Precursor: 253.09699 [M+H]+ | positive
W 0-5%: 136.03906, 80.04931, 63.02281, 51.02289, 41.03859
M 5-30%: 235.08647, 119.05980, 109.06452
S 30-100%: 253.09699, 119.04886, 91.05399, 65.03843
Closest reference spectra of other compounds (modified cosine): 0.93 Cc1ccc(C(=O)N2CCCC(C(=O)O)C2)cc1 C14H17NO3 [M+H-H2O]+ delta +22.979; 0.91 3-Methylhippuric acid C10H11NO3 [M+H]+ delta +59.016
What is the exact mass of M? 252.0899
Candidate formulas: C7H13F5N2O2 (0.0 ppm), C15H12N2O2 (-0.7 ppm), C12H16ClF3 (+1.8 ppm), C7H14ClFN6O (-1.8 ppm), C10H12F4N2O (+4.5 ppm); 11 CHNOPSFCl formulas within 5 ppm
Give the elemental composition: C15H12N2O2
Molecular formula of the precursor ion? C15H13N2O2+
Substructure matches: amide; benzene ring
Candidate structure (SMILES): Cc1ccc(C(=O)Nc2noc3ccccc23)cc1
Compound: BAMB-4
MS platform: Orbitrap ID-X, MSn scans merged into one pseudo-MS2
Energy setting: NCE 15/20/40/60 merged
